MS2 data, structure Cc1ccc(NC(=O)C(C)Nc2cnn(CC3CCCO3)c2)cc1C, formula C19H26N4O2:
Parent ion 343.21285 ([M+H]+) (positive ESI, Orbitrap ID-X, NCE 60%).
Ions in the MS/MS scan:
# 5-30%
57.06974 [C4H9+] 83.05997 [C4H7N2+]
# >30%
43.01771 [C2H3O+] 67.05393 [C5H7+] 85.06448 [C5H9O+] 110.07090 [C5H8N3+] 194.12856 [C10H16N3O+]
